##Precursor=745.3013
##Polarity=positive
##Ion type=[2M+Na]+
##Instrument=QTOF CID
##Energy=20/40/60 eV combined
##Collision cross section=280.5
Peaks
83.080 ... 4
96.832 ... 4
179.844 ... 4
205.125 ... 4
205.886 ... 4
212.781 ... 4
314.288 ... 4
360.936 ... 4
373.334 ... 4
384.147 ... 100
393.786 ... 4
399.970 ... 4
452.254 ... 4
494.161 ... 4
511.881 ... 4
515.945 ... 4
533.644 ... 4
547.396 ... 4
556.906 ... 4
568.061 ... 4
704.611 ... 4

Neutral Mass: 361.1572
Precursor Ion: C34H46N10NaO4S2+
Formula: C17H23N5O2S
Rdbe: 9
Groups: tertiary amine; nitrile; sulfonamide; benzene ring; pyrazole
Smiles: CN(C)Cc1ccc(S(=O)(=O)Nc2nn(C(C)(C)C)cc2C#N)cc1
